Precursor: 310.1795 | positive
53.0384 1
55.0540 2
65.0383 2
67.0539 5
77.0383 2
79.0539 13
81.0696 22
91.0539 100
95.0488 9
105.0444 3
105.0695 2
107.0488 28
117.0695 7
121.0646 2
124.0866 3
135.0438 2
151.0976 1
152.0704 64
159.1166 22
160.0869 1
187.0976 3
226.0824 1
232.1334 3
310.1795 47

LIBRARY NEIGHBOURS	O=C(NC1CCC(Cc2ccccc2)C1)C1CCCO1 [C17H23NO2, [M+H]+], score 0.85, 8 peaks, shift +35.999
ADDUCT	[M+H]+
FORMULA	C20H23NO2
GROUPS	amide; benzene ring
SMILES	O=C(COc1ccccc1)NCC1(c2ccccc2)CCCC1
INSTRUMENT	Orbitrap ID-X
COLLISION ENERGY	merged NCE 20/30/60
